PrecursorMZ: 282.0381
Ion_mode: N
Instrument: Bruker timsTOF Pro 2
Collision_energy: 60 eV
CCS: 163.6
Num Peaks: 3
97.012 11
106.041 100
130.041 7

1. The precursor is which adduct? [M-H]-
2. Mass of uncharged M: 283.0449
3. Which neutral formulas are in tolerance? C11H13N3O2S2 (+1.6 ppm), C16H10FNOS (-4.7 ppm), C6H13F4N3OS2 (+6.2 ppm), C15H9NO5 (-9.5 ppm); 45 CHNOPSFCl formulas within 10 ppm
4. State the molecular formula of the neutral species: C11H13N3O2S2
5. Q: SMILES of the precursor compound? Cc1cc(C)nc(NS(=O)(=O)c2ccc(C)s2)n1
6. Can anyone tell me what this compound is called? N-(4,6-dimethylpyrimidin-2-yl)-5-methylthiophene-2-sulfonamide
